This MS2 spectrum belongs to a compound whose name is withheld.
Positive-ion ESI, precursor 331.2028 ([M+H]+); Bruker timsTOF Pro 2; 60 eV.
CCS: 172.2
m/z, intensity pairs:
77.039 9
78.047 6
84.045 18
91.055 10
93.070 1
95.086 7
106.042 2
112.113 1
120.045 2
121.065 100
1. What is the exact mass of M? 330.1943
2. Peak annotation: 121.065 C8H9O+; 95.086 C7H11+; 91.055 C7H7+; 84.045 C4H6NO+; 77.039 C6H5+
3. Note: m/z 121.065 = C8H9O+
4. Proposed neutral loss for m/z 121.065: C11H18N2O2
5. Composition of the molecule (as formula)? C19H26N2O3
6. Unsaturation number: 8
7. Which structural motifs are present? amide, lactam, methoxy, benzene ring
8. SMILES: COc1ccc(C2(CNC(=O)C3CCC(=O)N3)CCCCC2)cc1
